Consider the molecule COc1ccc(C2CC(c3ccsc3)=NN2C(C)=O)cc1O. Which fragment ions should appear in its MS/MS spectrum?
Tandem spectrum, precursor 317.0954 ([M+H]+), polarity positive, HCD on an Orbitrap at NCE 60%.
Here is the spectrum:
80.0491	61
97.0103	55
110.0055	43
118.0522	48
121.0645	48
124.0211	391
125.0164	56
134.0359	153
135.0311	119
137.0468	36
150.0546	32
151.0321	999
152.0703	122
198.0368	31
200.0287	45
215.0397	46
228.0238	94
242.0267	29
243.0355	123
258.0578	32
